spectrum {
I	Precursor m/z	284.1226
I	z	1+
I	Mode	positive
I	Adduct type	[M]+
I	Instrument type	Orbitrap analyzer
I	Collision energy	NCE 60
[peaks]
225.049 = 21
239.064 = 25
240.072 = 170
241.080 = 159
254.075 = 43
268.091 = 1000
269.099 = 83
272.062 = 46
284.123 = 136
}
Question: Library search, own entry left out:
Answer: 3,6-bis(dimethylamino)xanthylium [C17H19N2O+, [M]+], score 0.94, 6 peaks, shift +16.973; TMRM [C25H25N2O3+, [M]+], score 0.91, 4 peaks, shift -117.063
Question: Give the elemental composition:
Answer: C16H18N3S+
Question: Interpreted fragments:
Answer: 269.099 C15H15N3S+; 268.091 C15H14N3S+; 254.075 C14H12N3S+; 241.080 C14H13N2S+; 240.072 C14H12N2S+
Question: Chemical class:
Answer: Benzothiazines
Question: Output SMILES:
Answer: CN(C)c1ccc2nc3ccc(=[N+](C)C)cc-3sc2c1
